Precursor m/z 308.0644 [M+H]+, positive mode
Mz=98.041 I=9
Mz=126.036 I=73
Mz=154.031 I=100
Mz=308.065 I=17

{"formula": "C14H8F3N3O2", "smiles": "c1(-c2noc(Cn3cc(F)ccc3=O)n2)ccc(F)c(F)c1", "instrument": "Bruker timsTOF Pro 2", "collision_energy": "20 eV", "ccs": "165.4"}
